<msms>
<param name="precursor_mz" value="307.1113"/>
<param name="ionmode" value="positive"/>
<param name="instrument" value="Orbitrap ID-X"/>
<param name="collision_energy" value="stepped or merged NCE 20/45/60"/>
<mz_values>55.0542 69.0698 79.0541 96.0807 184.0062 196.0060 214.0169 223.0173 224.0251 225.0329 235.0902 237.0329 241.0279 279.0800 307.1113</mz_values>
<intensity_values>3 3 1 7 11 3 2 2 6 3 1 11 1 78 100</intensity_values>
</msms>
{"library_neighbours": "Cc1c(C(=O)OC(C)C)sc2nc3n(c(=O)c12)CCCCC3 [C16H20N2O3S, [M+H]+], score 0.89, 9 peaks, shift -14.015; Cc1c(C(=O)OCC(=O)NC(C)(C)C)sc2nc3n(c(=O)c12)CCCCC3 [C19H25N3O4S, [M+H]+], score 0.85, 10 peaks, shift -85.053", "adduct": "[M+H]+", "neutral_mass": "306.1038", "formula": "C15H18N2O3S", "fragments": "279.0800 C13H15N2O3S+; 237.0329 C10H9N2O3S+; 224.0251 C9H8N2O3S+; 55.0542 C4H7+", "groups": "ester; thiophene; pyrimidine", "smiles": "CCOC(=O)c1sc2nc3n(c(=O)c2c1C)CCCCC3"}
